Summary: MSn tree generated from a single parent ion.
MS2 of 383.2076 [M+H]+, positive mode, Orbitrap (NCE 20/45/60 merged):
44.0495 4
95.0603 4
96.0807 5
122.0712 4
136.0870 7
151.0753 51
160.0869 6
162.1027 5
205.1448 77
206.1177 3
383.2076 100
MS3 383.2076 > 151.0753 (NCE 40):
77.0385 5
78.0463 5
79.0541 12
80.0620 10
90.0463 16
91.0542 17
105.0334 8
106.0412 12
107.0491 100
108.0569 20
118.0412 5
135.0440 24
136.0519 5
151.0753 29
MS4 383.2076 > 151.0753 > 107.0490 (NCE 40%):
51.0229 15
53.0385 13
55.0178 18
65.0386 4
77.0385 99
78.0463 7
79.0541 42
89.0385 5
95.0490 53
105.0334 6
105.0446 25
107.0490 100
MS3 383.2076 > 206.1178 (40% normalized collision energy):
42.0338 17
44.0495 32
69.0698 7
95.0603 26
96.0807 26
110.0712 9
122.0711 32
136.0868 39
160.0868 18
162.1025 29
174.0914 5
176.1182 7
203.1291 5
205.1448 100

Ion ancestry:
C21H27N4O3+ -(C12H16N4O)-> C9H11O2+ -(C2H4O)-> C7H7O+
C21H27N4O3+ -(C9H11N3O)-> C12H16NO2+
{"formula": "C21H26N4O3", "smiles": "COc1ccc(CC(=O)N2CC3CN(c4nccc(C)n4)CC3C2)cc1OC"}
